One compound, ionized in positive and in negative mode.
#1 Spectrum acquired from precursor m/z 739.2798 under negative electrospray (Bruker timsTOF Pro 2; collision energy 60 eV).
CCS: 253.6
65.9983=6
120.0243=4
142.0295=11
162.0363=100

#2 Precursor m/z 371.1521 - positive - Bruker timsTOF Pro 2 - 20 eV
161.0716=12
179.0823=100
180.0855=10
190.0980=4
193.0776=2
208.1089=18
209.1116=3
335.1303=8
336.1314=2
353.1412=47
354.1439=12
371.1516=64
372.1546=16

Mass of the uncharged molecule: 370.1435 from 739.2798 as [2M-H]-; 370.1448 from 371.1521 as [M+H]+.
What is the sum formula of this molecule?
C19H19FN4O3
Fragmentation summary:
from the [2M-H]- precursor, 162.0363 C9H5FNO-, 142.0295 C9H4NO-, 65.9983 C3NO-
Structure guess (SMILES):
CC1Cc2c(C(=O)NCc3cc(-c4ccccc4F)on3)n[nH]c2C(C)O1
